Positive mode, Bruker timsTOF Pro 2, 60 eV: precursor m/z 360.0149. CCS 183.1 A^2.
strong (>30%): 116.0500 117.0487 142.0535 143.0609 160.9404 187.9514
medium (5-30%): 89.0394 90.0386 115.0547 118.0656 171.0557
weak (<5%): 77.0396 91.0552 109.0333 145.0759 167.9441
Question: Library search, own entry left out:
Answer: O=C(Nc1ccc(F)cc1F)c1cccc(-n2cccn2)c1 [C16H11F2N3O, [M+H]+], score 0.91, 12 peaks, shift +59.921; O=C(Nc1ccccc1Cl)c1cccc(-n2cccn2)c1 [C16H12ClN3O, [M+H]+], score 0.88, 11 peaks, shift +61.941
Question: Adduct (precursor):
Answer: [M+H]+
Question: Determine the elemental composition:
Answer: C16H11BrFN3O
Question: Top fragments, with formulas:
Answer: 187.9514 C6H4BrFN+, 171.0557 C10H7N2O+, 145.0759 C9H9N2+, 143.0609 C9H7N2+, 109.0333 C6H4FN+
Question: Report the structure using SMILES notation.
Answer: O=C(Nc1ccc(Br)cc1F)c1cccc(-n2cccn2)c1
